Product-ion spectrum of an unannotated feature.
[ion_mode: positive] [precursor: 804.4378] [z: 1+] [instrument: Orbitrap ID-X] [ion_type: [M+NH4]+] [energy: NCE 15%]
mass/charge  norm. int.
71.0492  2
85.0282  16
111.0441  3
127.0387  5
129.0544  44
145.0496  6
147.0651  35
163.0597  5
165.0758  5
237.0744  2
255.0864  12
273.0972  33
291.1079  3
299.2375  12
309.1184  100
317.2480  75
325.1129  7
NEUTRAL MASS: 786.4038
PRECURSOR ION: C39H66NO16+
FRAGMENTS: 317.2480 C21H33O2+, 309.1184 C12H21O9+, 273.0972 C12H17O7+, 147.0651 C6H11O4+, 129.0544 C6H9O3+
FORMULA: C39H62O16
RDBE: 9
CLASS: Lipids and lipid-like molecules > Steroids and steroid derivatives > Steroidal glycosides
GROUPS: ketone, alcohol, glycoside, steroid-type tetracycle
SMILES: C1(O)C(O)C(C)OC(OC2C(CO)OC(OC3CCC4(C)C(CCC5C6CC=C(C(C)=O)C6(C)CCC54)C3)C(OC3OC(CO)C(O)C(O)C3O)C2O)C1O
